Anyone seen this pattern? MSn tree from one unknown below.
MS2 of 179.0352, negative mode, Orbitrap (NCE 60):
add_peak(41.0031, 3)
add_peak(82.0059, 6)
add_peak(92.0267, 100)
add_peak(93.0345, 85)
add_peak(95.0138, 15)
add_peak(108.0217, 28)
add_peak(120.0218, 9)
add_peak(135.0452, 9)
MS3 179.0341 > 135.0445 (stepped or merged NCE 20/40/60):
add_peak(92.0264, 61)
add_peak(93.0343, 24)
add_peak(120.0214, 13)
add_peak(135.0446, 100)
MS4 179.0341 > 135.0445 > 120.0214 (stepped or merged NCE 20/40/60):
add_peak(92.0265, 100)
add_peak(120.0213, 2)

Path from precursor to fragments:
C9H7O4- -(CO2)-> C8H7O2- -(CH3)-> C7H4O2-
1. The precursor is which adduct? [M-H]-
2. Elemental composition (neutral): C9H8O4
3. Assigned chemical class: Organic oxygen compounds > Organooxygen compounds > Carbonyl compounds
4. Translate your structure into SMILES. CC(=O)c1ccc(O)c(C(=O)O)c1
5. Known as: 5-Acetylsalicylic acid
